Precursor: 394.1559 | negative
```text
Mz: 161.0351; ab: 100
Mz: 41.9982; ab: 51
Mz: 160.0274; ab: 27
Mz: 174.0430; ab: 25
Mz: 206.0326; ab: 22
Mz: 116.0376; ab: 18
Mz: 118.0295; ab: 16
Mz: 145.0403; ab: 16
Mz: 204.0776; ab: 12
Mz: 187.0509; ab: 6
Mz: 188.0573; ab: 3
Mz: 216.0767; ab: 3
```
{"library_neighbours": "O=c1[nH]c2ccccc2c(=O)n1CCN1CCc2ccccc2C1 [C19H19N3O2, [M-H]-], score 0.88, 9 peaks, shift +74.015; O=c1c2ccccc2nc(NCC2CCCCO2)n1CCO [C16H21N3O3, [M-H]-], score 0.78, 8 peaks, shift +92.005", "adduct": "[M-H]-", "formula": "C22H22FN3O3", "smiles": "O=C(c1ccc(F)cc1)C1CCN(CCn2c(=O)[nH]c3ccccc3c2=O)CC1", "name": "Ketanserin", "instrument": "Orbitrap ID-X", "collision_energy": "60% (normalized)"}
